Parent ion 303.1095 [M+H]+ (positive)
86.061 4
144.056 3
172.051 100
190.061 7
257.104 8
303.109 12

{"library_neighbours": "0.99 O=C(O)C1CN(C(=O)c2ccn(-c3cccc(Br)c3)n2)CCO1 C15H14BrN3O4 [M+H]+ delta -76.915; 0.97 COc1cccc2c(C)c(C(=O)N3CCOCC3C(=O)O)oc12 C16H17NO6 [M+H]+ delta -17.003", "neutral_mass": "302.1015", "candidate_formulas": "C9H17F3N4O2S (-0.7 ppm), C14H14N4O4 (+2.4 ppm), C11H18N4O4S (-8.8 ppm); 48 CHNOPSFCl formulas within 10 ppm", "formula": "C14H14N4O4", "smiles": "O=C(O)C1COCCN1C(=O)c1cccc(-c2ncn[nH]2)c1", "instrument": "Bruker timsTOF Pro 2", "collision_energy": "20 eV", "ccs": "167.4"}
